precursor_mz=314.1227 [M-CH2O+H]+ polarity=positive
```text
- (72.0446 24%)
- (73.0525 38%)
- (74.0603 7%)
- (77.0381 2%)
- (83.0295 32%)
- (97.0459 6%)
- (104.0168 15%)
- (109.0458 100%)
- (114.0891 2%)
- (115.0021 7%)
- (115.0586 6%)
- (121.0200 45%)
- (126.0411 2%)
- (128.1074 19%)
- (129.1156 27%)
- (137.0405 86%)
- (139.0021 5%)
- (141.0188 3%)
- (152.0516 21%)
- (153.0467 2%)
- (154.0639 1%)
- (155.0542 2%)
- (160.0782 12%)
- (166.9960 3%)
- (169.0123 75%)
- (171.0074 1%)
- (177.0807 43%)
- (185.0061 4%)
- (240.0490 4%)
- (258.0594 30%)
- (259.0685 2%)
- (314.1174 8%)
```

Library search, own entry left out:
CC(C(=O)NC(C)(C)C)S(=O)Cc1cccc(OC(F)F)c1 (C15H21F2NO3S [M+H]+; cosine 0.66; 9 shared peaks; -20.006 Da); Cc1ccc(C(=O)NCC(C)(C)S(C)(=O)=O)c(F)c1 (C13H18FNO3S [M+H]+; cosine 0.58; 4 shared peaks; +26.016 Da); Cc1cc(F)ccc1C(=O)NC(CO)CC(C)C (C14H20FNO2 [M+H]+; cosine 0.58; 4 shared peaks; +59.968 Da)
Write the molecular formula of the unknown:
C16H22FNO4S
Q: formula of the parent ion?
C15H21FNO3S+
IHD?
6
Propose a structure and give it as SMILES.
CC(C(=O)NC(C)(C)C)S(=O)Cc1cc(F)cc2c1OCOC2
Compound:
N-tert-butyl-2-[(6-fluoro-2,4-dihydro-1,3-benzodioxin-8-yl)methanesulfinyl]propanamide
Which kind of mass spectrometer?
Bruker timsTOF Pro 2
Energy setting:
20/40/60 eV combined
Collision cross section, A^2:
167.2
